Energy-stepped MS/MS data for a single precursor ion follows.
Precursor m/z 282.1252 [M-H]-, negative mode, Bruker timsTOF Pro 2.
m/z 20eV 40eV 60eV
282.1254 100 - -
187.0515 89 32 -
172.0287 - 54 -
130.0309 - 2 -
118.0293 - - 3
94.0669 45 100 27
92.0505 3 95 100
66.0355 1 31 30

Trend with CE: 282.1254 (C16H16N3O2-) dominant early, 92.0505 (C6H6N-) dominant late.
Formula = C16H17N3O2
Smiles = CN1Cc2c(NC(=O)C3(C#N)CCCC3)cccc2C1=O
